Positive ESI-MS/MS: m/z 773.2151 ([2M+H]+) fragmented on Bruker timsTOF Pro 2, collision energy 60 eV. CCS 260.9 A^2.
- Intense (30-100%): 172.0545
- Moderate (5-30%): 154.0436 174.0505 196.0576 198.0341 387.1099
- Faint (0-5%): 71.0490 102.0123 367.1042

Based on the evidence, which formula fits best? C16H17F3N4O2S. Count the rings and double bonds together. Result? 9. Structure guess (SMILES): O=C(NCCc1ccc(C(F)(F)F)cc1)Nc1nnc(C2CCCO2)s1.
